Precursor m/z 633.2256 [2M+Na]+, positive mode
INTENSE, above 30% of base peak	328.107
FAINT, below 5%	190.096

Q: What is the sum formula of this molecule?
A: C15H16FN3O3
Q: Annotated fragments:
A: 328.107 C15H16FN3NaO3+, 190.096 C8H13N3NaO+
Q: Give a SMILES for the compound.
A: Cc1noc(C2CCCCN2C(=O)c2cc(F)ccc2O)n1
Q: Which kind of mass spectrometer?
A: Bruker timsTOF Pro 2
Q: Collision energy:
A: stepped 20/40/60 eV
Q: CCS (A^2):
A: 242.9
